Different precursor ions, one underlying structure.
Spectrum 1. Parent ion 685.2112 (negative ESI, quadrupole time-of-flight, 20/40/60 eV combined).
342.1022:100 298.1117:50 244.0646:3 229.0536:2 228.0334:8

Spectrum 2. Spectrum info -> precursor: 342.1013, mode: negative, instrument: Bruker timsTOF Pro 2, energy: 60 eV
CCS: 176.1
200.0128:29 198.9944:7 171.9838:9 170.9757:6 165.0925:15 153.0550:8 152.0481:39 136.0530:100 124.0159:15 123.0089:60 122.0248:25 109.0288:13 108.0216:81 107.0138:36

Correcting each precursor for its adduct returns 343.1092 from 685.2112 as [2M-H]-, 343.1086 from 342.1013 as [M-H]-.
Based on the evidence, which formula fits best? C15H21NO6S. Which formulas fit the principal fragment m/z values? from the [M-H]- precursor, 165.0925 C10H13O2-; 136.0530 C8H8O2-. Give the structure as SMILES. CCOc1ccc(S(=O)(=O)N2CCC(C(=O)O)C2)cc1OCC.
